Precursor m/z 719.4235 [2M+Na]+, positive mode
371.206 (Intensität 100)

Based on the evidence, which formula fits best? C18H28N4O3. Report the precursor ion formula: C36H56N8NaO6+. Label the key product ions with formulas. 371.206 C18H28N4NaO3+. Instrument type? Bruker timsTOF Pro 2. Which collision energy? 40 eV. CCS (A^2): 273.9.
